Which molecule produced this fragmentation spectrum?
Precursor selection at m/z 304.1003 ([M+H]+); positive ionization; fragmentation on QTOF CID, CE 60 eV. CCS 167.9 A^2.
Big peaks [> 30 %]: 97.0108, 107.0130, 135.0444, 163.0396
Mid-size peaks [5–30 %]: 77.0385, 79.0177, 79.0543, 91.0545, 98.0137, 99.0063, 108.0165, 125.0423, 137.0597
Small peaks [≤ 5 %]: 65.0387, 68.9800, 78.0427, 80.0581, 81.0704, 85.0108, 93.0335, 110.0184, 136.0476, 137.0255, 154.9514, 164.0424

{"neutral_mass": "303.0929", "precursor_ion": "C16H18NO3S+", "fragments": "135.0444 C8H7O2+; 107.0130 C6H3O2+; 97.0108 C5H5S+", "diagnostic_ions": "77.0385 = phenyl", "formula": "C16H17NO3S", "rdbe": "9", "groups": "amide, benzene ring, thiophene", "smiles": "CC(Cc1ccsc1)NC(=O)c1ccc2c(c1)OCCO2"}
